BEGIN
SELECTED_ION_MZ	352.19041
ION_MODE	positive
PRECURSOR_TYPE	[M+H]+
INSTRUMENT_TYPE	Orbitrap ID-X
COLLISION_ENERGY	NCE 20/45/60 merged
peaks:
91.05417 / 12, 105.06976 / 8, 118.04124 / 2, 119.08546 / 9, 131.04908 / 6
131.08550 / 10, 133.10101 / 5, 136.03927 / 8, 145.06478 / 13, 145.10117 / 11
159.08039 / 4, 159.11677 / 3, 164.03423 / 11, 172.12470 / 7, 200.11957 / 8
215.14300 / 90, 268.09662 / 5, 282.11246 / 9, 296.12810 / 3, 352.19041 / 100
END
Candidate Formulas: C14H26F5NO3 (-0.4 ppm), C10H25F4N7S (+0.9 ppm), C22H25NO3 (-0.9 ppm), C17H26ClN5O (+1.6 ppm), C17H34ClNS2 (+2.9 ppm); 20 CHNOPSFCl formulas within 5 ppm
Formula: C22H25NO3
Fragments: 282.11246 C17H16NO3+, 215.14300 C15H19O+, 164.03423 C8H6NO3+, 145.10117 C11H13+, 145.06478 C10H9O+, 136.03927 C7H6NO2+, 131.08550 C10H11+, 119.08546 C9H11+
Smiles: C1(C)(C)CCC(C)(C)c2cc(C(=O)Nc3ccc(C(=O)O)cc3)ccc21
Name: 4-{[(5,5,8,8-Tetramethyl-5,6,7,8-tetrahydronaphthalen-2-yl)carbonyl]amino}benzoic acid
